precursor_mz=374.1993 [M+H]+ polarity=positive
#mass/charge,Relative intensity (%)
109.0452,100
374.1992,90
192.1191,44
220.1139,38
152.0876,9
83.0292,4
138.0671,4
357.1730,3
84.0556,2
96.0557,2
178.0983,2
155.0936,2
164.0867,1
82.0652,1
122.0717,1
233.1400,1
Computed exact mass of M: 373.1914
Possible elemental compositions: C19H24FN5O2 (+1.7 ppm), C19H33ClNO2P (-4.6 ppm), C16H30F3NO3S (+5.8 ppm); 53 CHNOPSFCl formulas within 10 ppm
Which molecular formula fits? C19H24FN5O2
Annotate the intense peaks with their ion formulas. 357.1730 C19H22FN4O2+; 220.1139 C13H15FNO+; 192.1191 C12H15FN+; 152.0876 C9H11FN+; 109.0452 C7H6F+
Which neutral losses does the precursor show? H3N (ammonia) to 357.1730
Structural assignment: NC(=O)CCn1ccc(NC(=O)C2CCCN(Cc3cccc(F)c3)C2)n1
Instrument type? Bruker timsTOF Pro 2
Which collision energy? 20/40/60 eV combined
CCS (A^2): 189.3
